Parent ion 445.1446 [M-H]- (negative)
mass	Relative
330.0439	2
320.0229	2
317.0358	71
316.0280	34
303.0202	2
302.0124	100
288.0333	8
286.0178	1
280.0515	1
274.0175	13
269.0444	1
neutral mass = 446.1521
candidate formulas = C22H24ClFN4O3 (-0.5 ppm), C16H27F4N4O2PS (-2.2 ppm), C11H27Cl2F3N8O3 (-3.7 ppm); 124 CHNOPSFCl formulas within 5 ppm
formula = C22H24ClFN4O3
rdbe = 12
class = Diazanaphthalenes / Benzodiazines
smiles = COc1cc2ncnc(Nc3ccc(F)c(Cl)c3)c2cc1OCCCN1CCOCC1
name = Gefitinib
instrument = Orbitrap ID-X
collision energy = NCE 45%
